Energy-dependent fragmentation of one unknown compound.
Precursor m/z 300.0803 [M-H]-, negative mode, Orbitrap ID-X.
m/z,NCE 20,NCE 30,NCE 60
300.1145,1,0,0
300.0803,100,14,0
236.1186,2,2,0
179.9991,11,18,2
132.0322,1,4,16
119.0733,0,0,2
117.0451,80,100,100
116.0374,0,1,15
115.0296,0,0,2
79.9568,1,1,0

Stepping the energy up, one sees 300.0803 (C15H14N3O2S-) lose its lead to 117.0451 (C7H5N2-).
{"formula": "C15H15N3O2S", "name": "N-(3-ethylphenyl)-1H-pyrrolo[2,3-b]pyridine-3-sulfonamide", "smiles": "CCc1cccc(NS(=O)(=O)c2c[nH]c3ncccc23)c1"}
